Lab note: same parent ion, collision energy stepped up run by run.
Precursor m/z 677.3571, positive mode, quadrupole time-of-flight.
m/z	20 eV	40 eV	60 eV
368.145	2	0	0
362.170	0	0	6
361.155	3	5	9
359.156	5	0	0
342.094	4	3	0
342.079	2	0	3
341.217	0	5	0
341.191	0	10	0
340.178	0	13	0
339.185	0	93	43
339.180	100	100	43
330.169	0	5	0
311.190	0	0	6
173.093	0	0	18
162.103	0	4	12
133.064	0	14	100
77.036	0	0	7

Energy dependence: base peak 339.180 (C19H23N4O2+) at low CE -> 133.064 (C9H9O+) at high CE.
ADDUCT: [2M+H]+
FORMULA: C19H22N4O2
SMILES: O=C(NCc1nnc(C2CC2)n1C1CC1)C1OCCc2ccccc21
